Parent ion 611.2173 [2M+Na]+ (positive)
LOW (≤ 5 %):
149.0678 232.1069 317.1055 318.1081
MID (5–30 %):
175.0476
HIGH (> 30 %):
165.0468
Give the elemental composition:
C13H18N4O2S
Which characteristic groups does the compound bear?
urea, thiazole
Structure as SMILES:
CC(C)c1cc(NC(=O)NC(C)(C)c2nccs2)no1
Name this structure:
3-[5-(propan-2-yl)-1,2-oxazol-3-yl]-1-[2-(1,3-thiazol-2-yl)propan-2-yl]urea
Instrument:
Bruker timsTOF Pro 2
CE:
60 eV
CCS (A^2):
258.8
